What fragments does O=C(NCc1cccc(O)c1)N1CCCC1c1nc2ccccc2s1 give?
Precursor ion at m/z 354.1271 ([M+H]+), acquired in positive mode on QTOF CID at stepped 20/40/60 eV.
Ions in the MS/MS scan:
70.0650 45 C4H8N+
107.0494 6 C7H7O+
109.0112 4
136.0220 100 C7H6NS+
149.0295 5 C8H7NS+
173.0297 12 C10H7NS+
175.0452 9 C10H9NS+
186.0375 6 C11H8NS+
188.0531 17 C11H10NS+
205.0799 73 C11H13N2S+
207.0771 4
231.0588 20 C12H11N2OS+
354.1277 6 C19H20N3O2S+
